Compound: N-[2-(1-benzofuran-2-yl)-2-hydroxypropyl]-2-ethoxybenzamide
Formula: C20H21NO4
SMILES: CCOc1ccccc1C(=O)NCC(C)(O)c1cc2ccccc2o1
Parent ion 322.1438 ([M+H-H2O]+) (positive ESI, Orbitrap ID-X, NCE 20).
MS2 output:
149.0591, 1.00 <C9H9O2+>
322.1439, 0.19 <C20H20NO3+>
121.0642, 0.10 <C8H9O+>
106.0645, 0.05 <C7H8N+>
